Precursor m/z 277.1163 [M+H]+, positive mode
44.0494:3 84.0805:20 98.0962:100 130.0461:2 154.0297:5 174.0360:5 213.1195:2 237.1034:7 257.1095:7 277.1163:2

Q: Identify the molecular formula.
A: C12H15F3N2O2
Q: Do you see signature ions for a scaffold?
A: 84.0805 = tetrahydropyridinium (piperidine type)
Q: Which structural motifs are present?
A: carboxylic acid, secondary amine, piperidine, trifluoromethyl
Q: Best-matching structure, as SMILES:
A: O=C(O)c1cn(CC2CCCCN2)cc1C(F)(F)F
Q: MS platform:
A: Orbitrap ID-X
Q: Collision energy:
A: NCE 30%
